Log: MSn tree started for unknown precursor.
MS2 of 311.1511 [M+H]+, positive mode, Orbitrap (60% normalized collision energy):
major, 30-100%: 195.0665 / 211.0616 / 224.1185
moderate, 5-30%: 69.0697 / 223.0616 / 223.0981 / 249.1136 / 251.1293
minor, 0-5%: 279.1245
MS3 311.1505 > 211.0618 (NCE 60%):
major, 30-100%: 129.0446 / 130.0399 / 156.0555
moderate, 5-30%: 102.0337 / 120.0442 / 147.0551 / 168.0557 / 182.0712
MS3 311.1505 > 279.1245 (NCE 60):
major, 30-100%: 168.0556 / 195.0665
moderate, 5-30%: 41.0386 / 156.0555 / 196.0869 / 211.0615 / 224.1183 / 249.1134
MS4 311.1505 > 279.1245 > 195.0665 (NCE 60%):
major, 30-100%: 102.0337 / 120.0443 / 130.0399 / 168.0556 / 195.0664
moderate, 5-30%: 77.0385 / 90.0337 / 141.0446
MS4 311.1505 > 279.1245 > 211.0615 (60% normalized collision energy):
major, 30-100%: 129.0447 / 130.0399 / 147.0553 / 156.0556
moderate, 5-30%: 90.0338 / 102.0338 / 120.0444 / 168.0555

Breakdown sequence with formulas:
C17H19N4O2+ -(C6H12O)-> C11H7N4O+
C17H19N4O2+ -(CH4O)-> C16H15N4O+ -(C5H8O)-> C11H7N4+
C17H19N4O2+ -(CH4O)-> C16H15N4O+ -(C5H8)-> C11H7N4O+
Q: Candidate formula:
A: C17H18N4O2
Q: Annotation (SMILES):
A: COC(=O)C(C#N)c1nc2ccccc2nc1N1CCCCC1
